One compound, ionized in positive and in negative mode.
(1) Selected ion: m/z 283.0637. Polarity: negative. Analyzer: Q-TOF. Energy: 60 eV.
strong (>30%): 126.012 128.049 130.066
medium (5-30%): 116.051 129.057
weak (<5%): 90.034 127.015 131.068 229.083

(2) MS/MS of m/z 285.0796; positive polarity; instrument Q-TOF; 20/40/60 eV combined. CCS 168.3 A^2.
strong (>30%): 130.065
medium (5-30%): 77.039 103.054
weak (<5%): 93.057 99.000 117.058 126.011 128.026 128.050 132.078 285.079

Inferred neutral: 284.0710 from 283.0637 as [M-H]-, 284.0723 from 285.0796 as [M+H]+
So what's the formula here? C16H13ClN2O
Assign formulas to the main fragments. from the [M+H]+ precursor, 130.065 C9H8N+; 77.039 C6H5+
Candidate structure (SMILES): O=C(Cc1c[nH]c2ccccc12)Nc1ccc(Cl)cc1
